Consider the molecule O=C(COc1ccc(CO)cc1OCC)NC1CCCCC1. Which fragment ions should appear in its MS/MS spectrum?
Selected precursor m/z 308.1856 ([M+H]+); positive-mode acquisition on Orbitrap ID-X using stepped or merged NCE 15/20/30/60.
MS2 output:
55.0540=16, 60.0442=11, 95.0488=13, 107.0488=7, 122.0359=8
123.0438=20, 135.0438=8, 137.0595=18, 140.1067=11, 151.0752=12
181.0857=26, 196.0967=7, 208.0967=26, 226.1073=13, 290.1750=33
308.1852=100
